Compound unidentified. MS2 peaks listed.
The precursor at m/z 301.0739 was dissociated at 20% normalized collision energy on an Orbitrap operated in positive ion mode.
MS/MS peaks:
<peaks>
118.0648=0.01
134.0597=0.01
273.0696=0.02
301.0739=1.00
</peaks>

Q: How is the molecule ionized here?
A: [M+H]+
Q: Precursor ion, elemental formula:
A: C16H14ClN2O2+
Q: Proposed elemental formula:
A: C16H13ClN2O2
Q: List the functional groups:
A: amide; benzene ring; pyridine; furan; aryl chloride
Q: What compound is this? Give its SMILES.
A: Cc1ccc2oc(C(=O)Nc3cccc(Cl)c3C)cc2n1
